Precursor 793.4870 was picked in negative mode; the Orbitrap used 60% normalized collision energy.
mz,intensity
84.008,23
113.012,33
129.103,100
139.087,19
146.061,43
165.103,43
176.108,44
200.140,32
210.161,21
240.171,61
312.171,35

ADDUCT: [M-H]-
FORMULA: C43H66N6O8
SMILES: CCN(CC)CCCCC(NC(=O)C(CC(C)C)NC(=O)C(C)NC(=O)C(Cc1ccccc1)NC(=O)c1ccc(C(C)(C)C)cc1)C(=O)NC(CO)C(=O)OC
